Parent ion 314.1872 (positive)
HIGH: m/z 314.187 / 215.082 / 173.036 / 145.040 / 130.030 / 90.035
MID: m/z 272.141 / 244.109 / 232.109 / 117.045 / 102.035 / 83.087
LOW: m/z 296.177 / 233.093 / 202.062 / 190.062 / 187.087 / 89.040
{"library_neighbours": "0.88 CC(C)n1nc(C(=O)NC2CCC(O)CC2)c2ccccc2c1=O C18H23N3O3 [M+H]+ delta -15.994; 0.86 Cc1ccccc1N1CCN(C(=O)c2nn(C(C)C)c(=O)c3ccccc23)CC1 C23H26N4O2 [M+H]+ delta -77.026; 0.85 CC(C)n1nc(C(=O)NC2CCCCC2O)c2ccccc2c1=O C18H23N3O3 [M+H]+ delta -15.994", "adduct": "[M+H]+", "neutral_mass": "313.1790", "candidate_formulas": "C11H23N9S (+0.7 ppm), C10H25ClFN7O (+1.9 ppm), C18H23N3O2 (+2.9 ppm), C17H28ClNO2 (-3.0 ppm); 26 CHNOPSFCl formulas within 10 ppm", "formula": "C18H23N3O2", "fragments": "215.082 C12H11N2O2+, 173.036 C9H5N2O2+, 145.040 C8H5N2O+, 130.030 C8H4NO+, 90.035 C6H4N+", "rdbe": "9", "smiles": "CC(C)n1nc(C(=O)N2CCCC2(C)C)c2ccccc2c1=O", "instrument": "Bruker timsTOF Pro 2", "collision_energy": "20/40/60 eV combined", "ccs": "176.1"}
